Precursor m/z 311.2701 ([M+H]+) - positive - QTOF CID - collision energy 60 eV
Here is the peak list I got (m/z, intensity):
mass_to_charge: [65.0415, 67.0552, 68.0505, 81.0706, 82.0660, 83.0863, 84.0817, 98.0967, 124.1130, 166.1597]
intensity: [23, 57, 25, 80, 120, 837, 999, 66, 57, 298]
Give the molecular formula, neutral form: C18H34N2O2. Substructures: alcohol; secondary amine; tertiary amine; piperidine. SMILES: CCOC1CC(O)(CNC2CCN(C3CCCCC3)CC2)C1.
